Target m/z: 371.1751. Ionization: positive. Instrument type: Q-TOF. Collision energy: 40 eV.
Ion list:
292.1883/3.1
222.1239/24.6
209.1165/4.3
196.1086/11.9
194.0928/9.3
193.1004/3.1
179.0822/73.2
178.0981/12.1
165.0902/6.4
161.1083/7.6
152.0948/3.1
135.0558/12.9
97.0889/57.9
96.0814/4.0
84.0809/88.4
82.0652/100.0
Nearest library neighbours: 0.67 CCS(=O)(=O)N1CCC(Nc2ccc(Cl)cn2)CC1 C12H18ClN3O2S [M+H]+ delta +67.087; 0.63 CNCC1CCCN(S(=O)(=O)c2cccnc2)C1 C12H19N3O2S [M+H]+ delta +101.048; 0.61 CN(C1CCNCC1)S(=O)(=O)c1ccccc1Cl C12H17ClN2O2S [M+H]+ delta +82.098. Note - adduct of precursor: [M+H]+. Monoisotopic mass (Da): 370.1675. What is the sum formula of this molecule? C16H26N4O4S. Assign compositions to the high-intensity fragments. 179.0822 C9H11N2O2+, 84.0809 C5H10N+, 82.0652 C5H8N+. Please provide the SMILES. c1(C(=O)N2CCN(S(C)(=O)=O)CC2(C)C)n[nH]c2c1CC(C)OC2C.
